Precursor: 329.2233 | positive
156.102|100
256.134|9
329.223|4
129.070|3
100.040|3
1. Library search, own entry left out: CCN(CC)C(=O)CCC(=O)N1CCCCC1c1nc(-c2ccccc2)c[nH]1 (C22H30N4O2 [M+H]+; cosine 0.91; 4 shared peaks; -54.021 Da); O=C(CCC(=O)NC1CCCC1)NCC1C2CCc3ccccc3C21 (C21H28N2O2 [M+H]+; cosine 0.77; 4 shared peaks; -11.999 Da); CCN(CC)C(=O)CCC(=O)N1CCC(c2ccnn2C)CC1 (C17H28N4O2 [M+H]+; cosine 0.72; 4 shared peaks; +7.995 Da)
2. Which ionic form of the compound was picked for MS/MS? [M+H]+
3. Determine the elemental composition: C20H28N2O2
4. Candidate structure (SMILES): CCN(CC)C(=O)CCC(=O)N1CC2(CCC2)C1c1ccccc1
5. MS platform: Bruker timsTOF Pro 2
6. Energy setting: 20 eV
7. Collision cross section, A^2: 183.4
